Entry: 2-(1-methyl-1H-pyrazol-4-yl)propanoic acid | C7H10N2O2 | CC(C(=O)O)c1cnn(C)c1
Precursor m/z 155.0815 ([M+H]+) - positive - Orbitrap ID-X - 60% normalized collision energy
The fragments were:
109.0757 999
95.0601 70
94.0523 50
83.0601 183
82.0648 310
81.0445 61
80.0492 81
69.0570 58
68.0492 703
67.0414 226
66.0336 33
65.0383 55
56.0493 138
55.0540 44
54.0336 102
42.0337 387
